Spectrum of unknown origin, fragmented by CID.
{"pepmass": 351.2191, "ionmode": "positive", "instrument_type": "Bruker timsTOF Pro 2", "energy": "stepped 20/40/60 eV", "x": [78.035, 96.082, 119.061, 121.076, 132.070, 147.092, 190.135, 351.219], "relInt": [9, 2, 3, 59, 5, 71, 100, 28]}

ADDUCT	[M+H]+
FORMULA	C21H26N4O
SMILES	CC(C(=O)N1CCCc2ccccc21)N1CCN(c2ccccn2)CC1
